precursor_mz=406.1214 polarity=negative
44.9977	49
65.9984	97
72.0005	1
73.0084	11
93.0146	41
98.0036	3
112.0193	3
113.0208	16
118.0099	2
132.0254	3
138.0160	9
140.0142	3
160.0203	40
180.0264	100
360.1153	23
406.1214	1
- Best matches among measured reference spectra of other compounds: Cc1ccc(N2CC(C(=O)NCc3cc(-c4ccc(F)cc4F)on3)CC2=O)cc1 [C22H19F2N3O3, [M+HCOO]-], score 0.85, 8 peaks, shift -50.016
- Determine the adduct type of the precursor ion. [M+HCOO]-
- Deduce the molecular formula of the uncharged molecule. C18H17F2N3O3
- Looking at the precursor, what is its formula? C19H18F2N3O5-
- Which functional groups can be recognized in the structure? amide; benzene ring; aryl fluoride
- Proposed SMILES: Cc1onc(C)c1CCC(=O)NCc1cc(-c2ccc(F)cc2F)on1
- Instrument: Orbitrap ID-X, MSn scans merged into one pseudo-MS2
- Collision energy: merged NCE 15/20/40/60
